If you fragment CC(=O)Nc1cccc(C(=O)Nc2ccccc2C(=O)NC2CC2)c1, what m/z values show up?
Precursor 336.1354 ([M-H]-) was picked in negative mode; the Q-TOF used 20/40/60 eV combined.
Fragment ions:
92.051|8[C6H6N-]  134.061|13[C8H8NO-]  145.041|4[C8H5N2O-]  175.088|5[C10H11N2O-]  183.056|6[C11H7N2O-]  183.092|2[C12H11N2-]  201.068|4[C11H9N2O2-]  209.072|4[C13H9N2O-]  211.089|12[C13H11N2O-]  217.099|6  236.082|3[C14H10N3O-]  237.066|2[C14H9N2O2-]  253.098|4[C15H13N2O2-]  276.116|7[C17H14N3O-]  278.095|4[C16H12N3O2-]  279.079|4[C16H11N2O3-]  294.126|17[C17H16N3O2-]  318.126|9[C19H16N3O2-]  336.136|100[C19H18N3O3-]
Collision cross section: 183.3
